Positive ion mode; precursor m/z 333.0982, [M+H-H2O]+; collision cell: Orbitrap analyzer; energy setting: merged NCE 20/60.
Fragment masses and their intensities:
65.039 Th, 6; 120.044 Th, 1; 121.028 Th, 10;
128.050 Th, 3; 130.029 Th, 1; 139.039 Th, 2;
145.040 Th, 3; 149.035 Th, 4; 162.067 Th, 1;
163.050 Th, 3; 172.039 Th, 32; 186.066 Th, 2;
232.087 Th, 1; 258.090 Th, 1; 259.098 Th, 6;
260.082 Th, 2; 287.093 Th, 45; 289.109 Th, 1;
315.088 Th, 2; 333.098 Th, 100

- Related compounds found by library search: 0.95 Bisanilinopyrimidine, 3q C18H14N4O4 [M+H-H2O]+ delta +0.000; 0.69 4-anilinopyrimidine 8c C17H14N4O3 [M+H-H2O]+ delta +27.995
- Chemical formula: C18H14N4O4
- Assign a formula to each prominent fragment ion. 287.093 C17H11N4O+; 259.098 C16H11N4+; 121.028 C7H5O2+
- Structure, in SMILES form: O=C(O)c1cccc(Nc2ccnc(Nc3ccccc3C(=O)O)n2)c1
